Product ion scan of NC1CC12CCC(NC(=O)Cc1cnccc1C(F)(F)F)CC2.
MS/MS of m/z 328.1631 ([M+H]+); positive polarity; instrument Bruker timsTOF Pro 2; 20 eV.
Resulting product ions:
107.0863 <220>
124.1129 <999>
141.1394 <57>
185.0524 <35>
205.0585 <85>
285.1224 <24>
299.1368 <28>
311.1378 <62>
328.1642 <373>
Collision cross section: 206.4
